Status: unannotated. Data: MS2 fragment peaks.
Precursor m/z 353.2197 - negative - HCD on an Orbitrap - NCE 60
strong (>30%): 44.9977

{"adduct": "[M+HCOO]-", "formula": "C16H28N4O2", "smiles": "NC(=O)CC1CCN(C(=O)NC2CCN(C3CC3)CC2)CC1"}
